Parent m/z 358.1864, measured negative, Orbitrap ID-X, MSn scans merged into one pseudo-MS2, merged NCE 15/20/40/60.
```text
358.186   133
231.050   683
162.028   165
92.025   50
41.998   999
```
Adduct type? [M-H]-. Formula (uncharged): C16H24F3N5O. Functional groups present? urea, pyrimidine, trifluoromethyl. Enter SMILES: n1c(C(F)(F)F)ccnc1NCCNC(=O)N1CCCC(C)(C)CC1. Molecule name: 4,4-dimethyl-N-(2-{[4-(trifluoromethyl)pyrimidin-2-yl]amino}ethyl)azepane-1-carboxamide.
